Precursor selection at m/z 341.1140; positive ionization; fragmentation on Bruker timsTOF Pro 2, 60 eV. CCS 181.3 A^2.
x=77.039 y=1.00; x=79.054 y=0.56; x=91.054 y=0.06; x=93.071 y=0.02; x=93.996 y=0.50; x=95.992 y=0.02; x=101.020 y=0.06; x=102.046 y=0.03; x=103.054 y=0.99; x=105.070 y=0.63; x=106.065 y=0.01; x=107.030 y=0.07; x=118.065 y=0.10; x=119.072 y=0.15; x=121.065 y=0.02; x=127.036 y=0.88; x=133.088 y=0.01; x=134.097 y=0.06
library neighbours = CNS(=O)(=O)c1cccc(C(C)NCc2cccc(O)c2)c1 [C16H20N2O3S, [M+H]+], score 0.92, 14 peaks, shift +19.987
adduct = [M+H]+
formula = C16H18F2N2O2S
groups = secondary amine; sulfonamide; benzene ring; aryl fluoride
smiles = CNS(=O)(=O)c1cccc(C(C)NCc2ccc(F)c(F)c2)c1
